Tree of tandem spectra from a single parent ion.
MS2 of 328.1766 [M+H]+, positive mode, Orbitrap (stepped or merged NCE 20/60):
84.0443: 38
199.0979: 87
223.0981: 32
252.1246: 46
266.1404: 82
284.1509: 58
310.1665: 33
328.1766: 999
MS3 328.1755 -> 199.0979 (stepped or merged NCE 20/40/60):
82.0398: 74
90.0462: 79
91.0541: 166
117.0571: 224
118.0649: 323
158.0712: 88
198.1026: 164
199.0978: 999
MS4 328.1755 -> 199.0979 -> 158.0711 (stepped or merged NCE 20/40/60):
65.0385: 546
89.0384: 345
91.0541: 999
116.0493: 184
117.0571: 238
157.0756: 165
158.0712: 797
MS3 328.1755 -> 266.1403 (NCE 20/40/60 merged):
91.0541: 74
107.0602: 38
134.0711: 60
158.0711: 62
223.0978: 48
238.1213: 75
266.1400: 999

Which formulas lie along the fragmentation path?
C17H22N5O2+ -(C2H6O2)-> C15H16N5+
Formula	C17H21N5O2
Smiles	Cc1cccc(-c2nc3nc(C)cc(N(CCO)CCO)n3n2)c1
Name	2-[(2-HYDROXYETHYL)[5-METHYL-2-(3-METHYLPHENYL)-[1,2,4]TRIAZOLO[1,5-A]PYRIMIDIN-7-YL]AMINO]ETHAN-1-OL
